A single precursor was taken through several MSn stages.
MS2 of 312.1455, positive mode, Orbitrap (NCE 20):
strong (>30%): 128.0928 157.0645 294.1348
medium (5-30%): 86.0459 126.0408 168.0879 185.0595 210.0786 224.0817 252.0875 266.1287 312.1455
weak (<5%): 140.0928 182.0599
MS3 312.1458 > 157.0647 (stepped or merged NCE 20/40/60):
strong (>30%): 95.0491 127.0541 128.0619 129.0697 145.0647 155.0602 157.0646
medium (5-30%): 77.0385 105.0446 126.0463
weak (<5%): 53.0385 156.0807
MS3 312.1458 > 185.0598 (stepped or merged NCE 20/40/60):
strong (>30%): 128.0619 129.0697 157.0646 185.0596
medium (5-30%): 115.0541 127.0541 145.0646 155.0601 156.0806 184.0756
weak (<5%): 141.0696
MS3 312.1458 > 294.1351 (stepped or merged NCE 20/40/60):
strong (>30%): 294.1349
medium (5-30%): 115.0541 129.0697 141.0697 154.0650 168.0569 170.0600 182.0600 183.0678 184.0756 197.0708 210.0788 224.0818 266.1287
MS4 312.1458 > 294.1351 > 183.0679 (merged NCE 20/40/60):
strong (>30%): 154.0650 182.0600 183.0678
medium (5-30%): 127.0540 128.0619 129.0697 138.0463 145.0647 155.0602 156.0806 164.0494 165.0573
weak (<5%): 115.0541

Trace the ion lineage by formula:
C16H18N5O2+ -(C5H9N5O)-> C11H9O+
C16H18N5O2+ -(C4H9N5)-> C12H9O2+
C16H18N5O2+ -(H2O)-> C16H16N5O+ -(C4H7N4)-> C12H9NO+
Adduct	[M+H]+
Formula	C16H17N5O2
Smiles	CCCn1nnc(NC(=O)COc2ccc3ccccc3c2)n1
